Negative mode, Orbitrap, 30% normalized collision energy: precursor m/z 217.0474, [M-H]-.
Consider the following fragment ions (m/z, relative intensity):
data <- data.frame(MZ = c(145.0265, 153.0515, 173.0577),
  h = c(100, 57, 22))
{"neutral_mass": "218.0555", "candidate_formulas": "C13H8F2O (+1.6 ppm), C10H9F3O2 (-3.6 ppm), C5H12F2N2O3S (+4.6 ppm); 7 CHNOPSFCl formulas within 5 ppm", "formula": "C10H9F3O2", "neutral_losses": "CO2 (carbon dioxide) to 173.0577", "rdbe": "5", "groups": "carboxylic acid; benzene ring; trifluoromethyl", "name": "2-[4-(trifluoromethyl)phenyl]propanoic acid", "smiles": "CC(C(=O)O)c1ccc(C(F)(F)F)cc1"}
